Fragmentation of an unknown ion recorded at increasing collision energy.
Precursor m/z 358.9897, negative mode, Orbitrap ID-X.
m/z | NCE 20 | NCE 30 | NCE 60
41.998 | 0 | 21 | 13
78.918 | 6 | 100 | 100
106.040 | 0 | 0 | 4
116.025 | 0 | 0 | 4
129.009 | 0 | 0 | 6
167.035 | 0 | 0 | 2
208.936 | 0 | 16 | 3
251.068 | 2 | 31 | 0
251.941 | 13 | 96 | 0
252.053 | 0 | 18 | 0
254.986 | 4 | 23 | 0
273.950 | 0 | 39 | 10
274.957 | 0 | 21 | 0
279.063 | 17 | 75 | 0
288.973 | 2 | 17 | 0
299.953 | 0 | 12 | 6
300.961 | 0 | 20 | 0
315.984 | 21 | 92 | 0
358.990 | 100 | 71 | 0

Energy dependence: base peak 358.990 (C13H8BrN6O2-) at low CE -> 78.918 (Br-) at high CE.
Adduct: [M-H]-. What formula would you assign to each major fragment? 279.063 C13H7N6O2-, 252.053 C12H6N5O2-, 251.068 C12H7N6O-, 208.936 C7H2BrN2O-, 78.918 Br-, 41.998 CNO-. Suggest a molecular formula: C13H9BrN6O2. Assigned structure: Cn1cc(-c2noc(-c3cc(Br)cc4[nH]c(=O)[nH]c34)n2)cn1.
